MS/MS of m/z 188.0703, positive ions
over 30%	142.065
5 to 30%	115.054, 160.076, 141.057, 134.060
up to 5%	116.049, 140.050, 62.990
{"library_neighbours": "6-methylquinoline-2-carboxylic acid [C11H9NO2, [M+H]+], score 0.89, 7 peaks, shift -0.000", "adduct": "[M+H]+", "neutral_mass": "187.0633", "formula": "C11H9NO2", "fragments": "160.076 C10H10NO+; 142.065 C10H8N+; 141.057 C10H7N+", "name": "Quinolin-8-yl-acetic acid", "smiles": "O=C(O)Cc1cccc2cccnc12", "instrument": "Orbitrap ID-X", "collision_energy": "NCE 60"}
